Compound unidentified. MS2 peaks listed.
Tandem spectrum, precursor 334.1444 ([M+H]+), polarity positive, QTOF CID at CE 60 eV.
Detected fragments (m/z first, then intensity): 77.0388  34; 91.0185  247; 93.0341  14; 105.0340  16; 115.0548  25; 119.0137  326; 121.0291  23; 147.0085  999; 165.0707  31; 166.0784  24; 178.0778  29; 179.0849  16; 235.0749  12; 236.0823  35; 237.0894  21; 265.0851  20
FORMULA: C21H19NO3
SMILES: Cc1c(-c2ccccc2)oc2c(C(=O)N3CCCC3)cccc2c1=O
